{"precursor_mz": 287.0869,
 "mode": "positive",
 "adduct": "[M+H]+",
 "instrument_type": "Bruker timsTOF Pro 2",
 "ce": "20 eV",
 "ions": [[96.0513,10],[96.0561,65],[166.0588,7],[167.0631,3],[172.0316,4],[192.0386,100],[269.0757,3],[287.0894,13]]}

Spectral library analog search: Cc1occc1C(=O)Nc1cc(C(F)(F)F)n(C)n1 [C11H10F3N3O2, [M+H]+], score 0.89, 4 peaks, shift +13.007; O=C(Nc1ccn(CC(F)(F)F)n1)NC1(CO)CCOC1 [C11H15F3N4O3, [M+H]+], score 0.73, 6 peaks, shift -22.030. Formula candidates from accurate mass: C20H11FO (+0.8 ppm), C10H9F3N6O (+2.2 ppm), C15H11F5 (+5.4 ppm), C14H16ClFO3 (+8.5 ppm); 44 CHNOPSFCl formulas within 10 ppm. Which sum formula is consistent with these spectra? C10H9F3N6O. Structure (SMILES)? O=C(Nc1cccnn1)Nc1ccn(CC(F)(F)F)n1.
